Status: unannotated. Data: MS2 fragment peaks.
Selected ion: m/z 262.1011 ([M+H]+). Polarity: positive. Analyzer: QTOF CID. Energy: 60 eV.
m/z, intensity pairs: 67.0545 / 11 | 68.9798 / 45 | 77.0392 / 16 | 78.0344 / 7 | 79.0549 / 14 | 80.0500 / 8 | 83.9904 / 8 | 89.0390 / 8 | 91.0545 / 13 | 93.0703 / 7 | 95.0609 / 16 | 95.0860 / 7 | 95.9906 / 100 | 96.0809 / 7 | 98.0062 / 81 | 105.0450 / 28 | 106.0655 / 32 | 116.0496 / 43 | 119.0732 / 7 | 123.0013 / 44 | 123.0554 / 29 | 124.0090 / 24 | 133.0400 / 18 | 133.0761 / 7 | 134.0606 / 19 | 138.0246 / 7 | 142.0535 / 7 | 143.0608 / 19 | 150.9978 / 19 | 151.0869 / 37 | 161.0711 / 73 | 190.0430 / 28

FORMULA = C13H15N3OS
SMILES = O=C(c1csc2cncn12)N1CCCC12CCC2
NAME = 5-{imidazo[4,3-b][1,3]thiazole-3-carbonyl}-5-azaspiro[3.4]octane
